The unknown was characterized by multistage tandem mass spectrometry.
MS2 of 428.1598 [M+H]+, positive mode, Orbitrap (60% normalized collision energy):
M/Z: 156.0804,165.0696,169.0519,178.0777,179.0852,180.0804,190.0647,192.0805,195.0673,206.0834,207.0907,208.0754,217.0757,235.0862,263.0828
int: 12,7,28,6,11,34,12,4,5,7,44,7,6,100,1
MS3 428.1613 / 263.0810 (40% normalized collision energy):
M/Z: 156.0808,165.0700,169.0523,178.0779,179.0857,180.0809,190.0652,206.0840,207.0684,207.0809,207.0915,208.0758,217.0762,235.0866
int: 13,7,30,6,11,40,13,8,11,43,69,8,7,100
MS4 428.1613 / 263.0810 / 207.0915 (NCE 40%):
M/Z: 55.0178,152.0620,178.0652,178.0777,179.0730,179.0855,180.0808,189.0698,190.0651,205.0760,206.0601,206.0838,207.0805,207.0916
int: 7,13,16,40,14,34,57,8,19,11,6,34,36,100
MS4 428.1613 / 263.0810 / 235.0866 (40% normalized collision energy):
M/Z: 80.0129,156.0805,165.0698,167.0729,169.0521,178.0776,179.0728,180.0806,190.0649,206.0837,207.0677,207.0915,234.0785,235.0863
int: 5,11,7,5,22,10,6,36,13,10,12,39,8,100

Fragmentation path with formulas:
C25H22N3O4+, minus C9H11NO2 gives C16H11N2O2+, minus C2O2 gives C14H11N2+
C25H22N3O4+, minus C9H11NO2 gives C16H11N2O2+, minus CO gives C15H11N2O+
Formula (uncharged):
C25H21N3O4
Which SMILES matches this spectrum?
O=C(Cn1nc(-c2ccc3ccccc3c2)ccc1=O)NC(Cc1ccccc1)C(=O)O
